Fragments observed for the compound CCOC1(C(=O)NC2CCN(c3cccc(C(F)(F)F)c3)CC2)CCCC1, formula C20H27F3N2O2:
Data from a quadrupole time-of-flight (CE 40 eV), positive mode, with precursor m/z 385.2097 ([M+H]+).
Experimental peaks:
85.066(10) C5H9O+; 95.050(13); 113.097(7) C7H13O+; 172.038(2) C8H5F3N+; 174.053(8) C8H7F3N+;
178.124(3); 200.069(8) C10H9F3N+; 226.085(12) C12H11F3N+; 228.100(100) C12H13F3N+; 271.107(6) C13H14F3N2O+;
339.169(4) C18H22F3N2O+
CCS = 192.8
